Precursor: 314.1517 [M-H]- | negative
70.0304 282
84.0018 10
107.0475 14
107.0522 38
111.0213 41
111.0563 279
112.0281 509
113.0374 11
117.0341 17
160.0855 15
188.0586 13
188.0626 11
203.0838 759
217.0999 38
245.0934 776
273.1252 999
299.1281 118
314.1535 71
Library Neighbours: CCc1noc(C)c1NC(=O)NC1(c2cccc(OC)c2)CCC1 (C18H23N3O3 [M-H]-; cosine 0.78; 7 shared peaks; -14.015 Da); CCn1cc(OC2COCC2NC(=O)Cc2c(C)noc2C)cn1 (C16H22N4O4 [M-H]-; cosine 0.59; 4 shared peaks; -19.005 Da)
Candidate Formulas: C11H27Cl2N5O (-0.9 ppm), C17H21N3O3 (+2.2 ppm), C11H22N7O2P (+5.4 ppm); 34 CHNOPSFCl formulas within 10 ppm
Formula: C17H21N3O3
Smiles: COc1cccc(C2(NC(=O)Nc3c(C)noc3C)CCC2)c1
Instrument: Bruker timsTOF Pro 2
Collision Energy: 20/40/60 eV combined
Ccs: 176.8
